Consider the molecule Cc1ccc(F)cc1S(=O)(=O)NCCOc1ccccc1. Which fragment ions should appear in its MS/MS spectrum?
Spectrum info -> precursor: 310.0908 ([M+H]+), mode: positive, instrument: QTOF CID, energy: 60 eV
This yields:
| m/z | rel. int. | ion |
|---|---|---|
| 83.030 | 69 |  |
| 83.033 | 13 |  |
| 89.037 | 12 | C7H5+ |
| 106.068 | 5 |  |
| 109.045 | 100 | C7H6F+ |
Ion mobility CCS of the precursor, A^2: 176.1
